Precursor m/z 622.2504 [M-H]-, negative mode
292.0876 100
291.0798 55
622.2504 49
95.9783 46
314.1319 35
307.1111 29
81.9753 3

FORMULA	C32H41N5O4S2
CLASS	Benzene and substituted derivatives / Toluenes
GROUPS	amide; methoxy; secondary amine; benzene ring; piperazine; thiazole
SMILES	c1cc(CNC(C)C(C)(C)C)ccc1C(=O)Nc1ncc(Sc2cc(C(=O)N3CCN(C(C)=O)CC3)c(OC)cc2C)s1
INSTRUMENT	Orbitrap ID-X
COLLISION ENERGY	stepped or merged NCE 20/45/60
